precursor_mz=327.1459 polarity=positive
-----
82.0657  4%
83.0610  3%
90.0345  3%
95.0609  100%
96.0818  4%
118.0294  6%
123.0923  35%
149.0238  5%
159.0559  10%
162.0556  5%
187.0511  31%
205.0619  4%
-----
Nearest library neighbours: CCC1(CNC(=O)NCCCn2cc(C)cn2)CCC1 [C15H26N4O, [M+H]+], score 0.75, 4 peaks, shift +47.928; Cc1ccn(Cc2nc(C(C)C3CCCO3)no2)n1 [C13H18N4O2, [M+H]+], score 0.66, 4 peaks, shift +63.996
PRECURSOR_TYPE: [M+H]+
What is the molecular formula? C17H18N4O3
Which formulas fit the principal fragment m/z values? 205.0619 C10H9N2O3+, 187.0511 C10H7N2O2+, 159.0559 C9H7N2O+, 123.0923 C7H11N2+, 95.0609 C5H7N2+, 83.0610 C4H7N2+
Structure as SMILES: Cc1nnc(-c2cccc(C(=O)OCCCc3cnn(C)c3)c2)o1
Instrument: Bruker timsTOF Pro 2
Collision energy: 40 eV
Collision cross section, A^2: 170.6
